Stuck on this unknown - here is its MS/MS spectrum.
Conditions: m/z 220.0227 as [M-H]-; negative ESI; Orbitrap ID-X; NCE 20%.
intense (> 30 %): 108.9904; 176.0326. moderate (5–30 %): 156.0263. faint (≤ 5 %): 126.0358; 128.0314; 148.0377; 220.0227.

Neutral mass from [M-H]-: 220.0227 + 1.0073 = 221.0300 Da.
5 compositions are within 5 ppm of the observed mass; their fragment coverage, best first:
C8H6F3NO3 0.0 ppm, 100%
C6H11N3O2S2 +3.2 ppm, 98%
C5H11Cl2F2N3 +0.8 ppm, 5%
C8H6F3NO3 explains m/z 148.0377 as C6H5F3N-, a fragment for which C6H11N3O2S2 has no subformula.
best_formula=C8H6F3NO3 ppm_error=0.0 rdbe=5
Peak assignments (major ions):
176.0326 C7H5F3NO-, loss of carbon dioxide (CO2)
156.0263 C7H4F2NO-, loss of CHFO2
The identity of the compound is O=C(O)c1oc(C2CC2)nc1C(F)(F)F, formula C8H6F3NO3.
